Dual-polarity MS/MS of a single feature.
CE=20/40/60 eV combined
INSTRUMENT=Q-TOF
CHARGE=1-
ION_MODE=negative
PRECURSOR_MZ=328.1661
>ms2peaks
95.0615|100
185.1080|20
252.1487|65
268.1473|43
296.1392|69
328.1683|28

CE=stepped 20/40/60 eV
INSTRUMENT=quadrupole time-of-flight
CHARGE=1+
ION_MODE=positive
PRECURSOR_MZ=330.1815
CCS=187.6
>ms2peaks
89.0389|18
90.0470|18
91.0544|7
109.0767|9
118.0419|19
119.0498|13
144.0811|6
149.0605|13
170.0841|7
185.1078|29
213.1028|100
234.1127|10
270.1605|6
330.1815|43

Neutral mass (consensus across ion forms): 329.1734 from 328.1661 as [M-H]-, 329.1742 from 330.1815 as [M+H]+
Which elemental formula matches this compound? C18H23N3O3
Formula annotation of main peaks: from the [M-H]- precursor, 296.1392 C17H18N3O2-, 268.1473 C16H18N3O-, 252.1487 C16H18N3-, 185.1080 C12H13N2-, 95.0615 C5H7N2-
What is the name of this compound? methyl 2-({3-[(3,5-dimethyl-1H-pyrazol-1-yl)methyl]phenyl}formamido)-2-methylpropanoate
In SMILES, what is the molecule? O=C(OC)C(C)(C)NC(=O)c1cccc(Cn2nc(C)cc2C)c1
